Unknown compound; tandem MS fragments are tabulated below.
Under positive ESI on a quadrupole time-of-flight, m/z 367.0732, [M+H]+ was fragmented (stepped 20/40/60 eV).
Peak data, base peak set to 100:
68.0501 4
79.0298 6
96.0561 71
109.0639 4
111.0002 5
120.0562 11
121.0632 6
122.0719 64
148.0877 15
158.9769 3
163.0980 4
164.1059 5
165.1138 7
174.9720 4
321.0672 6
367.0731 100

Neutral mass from [M+H]+: 367.0732 - 1.0073 = 366.0659 Da.
Tolerance 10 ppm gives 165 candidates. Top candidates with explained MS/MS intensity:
C12H11FN8O3S +0.1 ppm, 100%
C13H17Cl2FN4O3 -0.7 ppm, 100%
C16H16Cl2N4O2 +2.4 ppm, 100%
Tied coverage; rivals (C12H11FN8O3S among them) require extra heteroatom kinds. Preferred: C16H16Cl2N4O2, +2.4 ppm, RDBE 10.
Fragment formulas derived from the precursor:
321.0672 C15H15Cl2N4+, loss of formic acid (or H2O + CO) (CH2O2)
165.1138 C8H13N4+, loss of C8H4Cl2O2
163.0980 C8H11N4+, loss of C8H6Cl2O2
148.0877 C8H10N3+, loss of C8H7Cl2NO2
122.0719 C6H8N3+, loss of C10H9Cl2NO2
120.0562 C6H6N3+, loss of C10H11Cl2NO2
111.0002 C6H4Cl+, loss of C10H13ClN4O2
96.0561 C4H6N3+, loss of C12H11Cl2NO2
79.0298 C4H3N2+, loss of C12H14Cl2N2O2
Identity: 2-(2,3-dichlorophenyl)-2-[4-(pyrimidin-2-yl)piperazin-1-yl]acetic acid, C16H16Cl2N4O2, structure O=C(O)C(c1cccc(Cl)c1Cl)N1CCN(c2ncccn2)CC1.
